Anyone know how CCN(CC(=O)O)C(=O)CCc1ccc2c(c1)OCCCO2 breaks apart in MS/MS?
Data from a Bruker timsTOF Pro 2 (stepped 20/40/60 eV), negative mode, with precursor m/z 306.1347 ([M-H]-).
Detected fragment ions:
strong (>30%): 102.056 306.134
medium (5-30%): 203.071 262.144
weak (<5%): 232.134 162.031 159.080 134.037 234.113
CCS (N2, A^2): 238.2
